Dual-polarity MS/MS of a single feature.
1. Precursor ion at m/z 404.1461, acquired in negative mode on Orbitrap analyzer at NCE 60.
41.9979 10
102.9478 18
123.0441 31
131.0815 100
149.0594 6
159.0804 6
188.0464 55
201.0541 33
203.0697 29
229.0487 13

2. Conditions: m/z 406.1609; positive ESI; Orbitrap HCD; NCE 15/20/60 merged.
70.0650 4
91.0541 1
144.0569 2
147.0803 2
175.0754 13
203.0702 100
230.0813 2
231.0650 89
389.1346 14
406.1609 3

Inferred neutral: 405.1534 from 404.1461 as [M-H]-; 405.1536 from 406.1609 as [M+H]+
Question: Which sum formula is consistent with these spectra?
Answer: C19H23N3O7
Question: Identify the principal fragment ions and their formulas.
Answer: from the [M-H]- precursor, 149.0594 C7H7N3O-, 41.9979 CNO-
Question: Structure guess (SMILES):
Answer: Cc1cc(O)c2c(C)c(CC(=O)NC(CCCNC(N)=O)C(=O)O)c(=O)oc2c1
Question: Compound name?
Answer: EiM07-28518
